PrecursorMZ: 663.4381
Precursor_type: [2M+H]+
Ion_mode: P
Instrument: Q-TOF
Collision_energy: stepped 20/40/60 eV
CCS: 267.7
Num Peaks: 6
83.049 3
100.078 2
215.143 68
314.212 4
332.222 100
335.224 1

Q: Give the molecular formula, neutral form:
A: C20H29NO3
Q: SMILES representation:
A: CC1(C)CCC(C)(C)c2cc(C(=O)NCC3(O)CCOC3)ccc21
